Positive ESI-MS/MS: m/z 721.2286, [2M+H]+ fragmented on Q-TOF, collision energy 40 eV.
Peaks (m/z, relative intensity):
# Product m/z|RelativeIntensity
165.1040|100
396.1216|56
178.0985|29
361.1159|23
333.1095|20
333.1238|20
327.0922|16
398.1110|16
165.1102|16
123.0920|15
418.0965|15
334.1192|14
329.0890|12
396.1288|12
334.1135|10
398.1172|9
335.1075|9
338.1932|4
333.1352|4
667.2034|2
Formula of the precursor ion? C32H35Cl2N12O4+
Which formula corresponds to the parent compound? C16H17ClN6O2
Sum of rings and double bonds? 11
Present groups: amide, lactam, benzene ring, pyrrolidine, aryl chloride
Structure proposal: O=C1CC2CCC(CN1)N2C(=O)Cn1nnc(-c2ccc(Cl)cc2)n1
